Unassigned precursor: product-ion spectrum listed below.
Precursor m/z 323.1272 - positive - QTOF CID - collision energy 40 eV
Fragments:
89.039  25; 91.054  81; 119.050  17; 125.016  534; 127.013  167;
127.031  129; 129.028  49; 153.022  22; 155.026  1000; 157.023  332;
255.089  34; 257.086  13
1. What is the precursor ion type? [M+H]+
2. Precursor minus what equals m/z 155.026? C7H12N4O
3. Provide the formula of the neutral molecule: C15H19ClN4O2
4. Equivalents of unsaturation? 8
5. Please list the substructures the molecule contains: methoxy, urea, benzene ring, imidazole, aryl chloride
6. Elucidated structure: COc1ccc(Cl)cc1CNC(=O)NC(C)Cn1ccnc1
